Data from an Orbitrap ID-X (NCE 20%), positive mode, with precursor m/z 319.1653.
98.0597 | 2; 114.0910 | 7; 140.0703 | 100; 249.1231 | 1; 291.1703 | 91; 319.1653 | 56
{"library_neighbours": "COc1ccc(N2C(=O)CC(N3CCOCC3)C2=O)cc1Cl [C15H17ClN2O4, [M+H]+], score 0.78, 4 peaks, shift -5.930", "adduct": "[M+H]+", "neutral_mass": "318.1580", "candidate_formulas": "C17H22N2O4 (+0.2 ppm), C9H24ClFN6O3 (-0.7 ppm), C10H19F5N6 (-3.5 ppm), C18H18N6 (-4.0 ppm), C20H21F3 (-4.8 ppm); 18 CHNOPSFCl formulas within 5 ppm", "formula": "C17H22N2O4", "rdbe": "8", "smiles": "CCCOc1ccccc1N1C(=O)CC(N2CCOCC2)C1=O"}
